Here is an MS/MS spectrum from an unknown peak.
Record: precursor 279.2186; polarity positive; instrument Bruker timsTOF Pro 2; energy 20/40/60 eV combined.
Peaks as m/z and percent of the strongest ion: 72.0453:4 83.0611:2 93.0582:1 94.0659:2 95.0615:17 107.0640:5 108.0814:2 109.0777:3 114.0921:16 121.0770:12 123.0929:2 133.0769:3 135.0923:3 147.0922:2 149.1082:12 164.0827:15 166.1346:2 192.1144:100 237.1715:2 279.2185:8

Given [M+H]+, one obtains M = 279.2186 - 1.0073 = 278.2113 Da.
Searched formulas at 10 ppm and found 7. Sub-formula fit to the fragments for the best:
C15H26N4O +2.4 ppm, 98%
C13H31N2O2P -3.6 ppm, 60%
C8H23FN10 +7.9 ppm, 66%
Alternative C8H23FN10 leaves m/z 114.0921 unexplained; C15H26N4O annotates it as C6H12NO+.
Scoring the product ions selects C15H26N4O (mass error +2.4 ppm, RDBE 5).
Reading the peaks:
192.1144 C10H14N3O+, loss of C5H13N
164.0827 C8H10N3O+, loss of C7H17N
149.1082 C9H13N2+, loss of C6H14N2O
121.0770 C7H9N2+, loss of C8H18N2O
114.0921 C6H12NO+, loss of C9H15N3
95.0615 C5H7N2+, loss of C10H20N2O
72.0453 C3H6NO+, loss of C12H21N3
Fragment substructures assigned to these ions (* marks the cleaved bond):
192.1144 *C(=O)N1CCC(c2ccnn2C)CC1
149.1082 *CCC(CC*)c1ccnn1C
114.0921 *C(=O)N(CC)C(C)C
95.0615 *C(*)c1ccnn1C
Conclusion: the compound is CCN(C(=O)N1CCC(c2ccnn2C)CC1)C(C)C, formula C15H26N4O.
